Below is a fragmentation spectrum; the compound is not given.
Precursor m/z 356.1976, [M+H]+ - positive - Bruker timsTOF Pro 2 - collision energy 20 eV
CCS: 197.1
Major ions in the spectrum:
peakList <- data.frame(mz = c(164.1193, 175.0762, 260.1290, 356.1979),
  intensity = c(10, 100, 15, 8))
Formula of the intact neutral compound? C20H25N3O3
Give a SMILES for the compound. COc1ccc(C(=O)NC2CCOC2c2cnn(C)c2C)cc1C1CC1
